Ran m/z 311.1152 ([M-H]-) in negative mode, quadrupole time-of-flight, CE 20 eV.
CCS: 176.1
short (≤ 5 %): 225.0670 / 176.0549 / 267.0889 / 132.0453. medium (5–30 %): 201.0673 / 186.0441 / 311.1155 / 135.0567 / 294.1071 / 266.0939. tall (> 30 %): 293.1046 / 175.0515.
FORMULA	C16H16N4O3
SMILES	Cc1nc2ccc(C(=O)NC3CC(O)C3n3cccn3)cc2o1
